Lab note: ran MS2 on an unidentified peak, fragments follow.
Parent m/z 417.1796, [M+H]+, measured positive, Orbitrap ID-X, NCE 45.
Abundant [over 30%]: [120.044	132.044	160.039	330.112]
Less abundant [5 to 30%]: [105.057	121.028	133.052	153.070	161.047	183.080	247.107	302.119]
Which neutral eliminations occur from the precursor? C4H9NO (morpholine) to 330.112
What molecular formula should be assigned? C25H24N2O4
List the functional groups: amide, benzene ring, morpholine
Any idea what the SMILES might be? O=C(COc1ccc(-c2ccccc2)cc1)Nc1ccc(C(=O)N2CCOCC2)cc1
